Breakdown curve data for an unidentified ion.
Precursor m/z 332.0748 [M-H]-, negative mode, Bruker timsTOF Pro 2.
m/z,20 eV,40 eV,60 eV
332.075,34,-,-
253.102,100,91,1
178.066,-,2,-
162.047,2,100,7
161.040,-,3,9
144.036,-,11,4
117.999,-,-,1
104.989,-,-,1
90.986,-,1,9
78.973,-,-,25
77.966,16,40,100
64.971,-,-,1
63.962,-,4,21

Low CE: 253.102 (C12H17N2O2S-) most intense. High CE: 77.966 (NO2S-) most intense.
What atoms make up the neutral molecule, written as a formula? C12H19N3O4S2. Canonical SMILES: NS(=O)(=O)N1CCC(NS(=O)(=O)Cc2ccccc2)CC1.
